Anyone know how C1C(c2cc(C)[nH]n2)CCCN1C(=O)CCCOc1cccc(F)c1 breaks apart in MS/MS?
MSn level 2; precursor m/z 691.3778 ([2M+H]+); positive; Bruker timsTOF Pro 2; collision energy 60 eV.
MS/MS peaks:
high (over 30%): 166.134 [C9H16N3+]; 234.159 [C13H20N3O+]
mid (5 to 30%): 149.107 [C9H13N2+]; 235.169
Collision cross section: 243.2
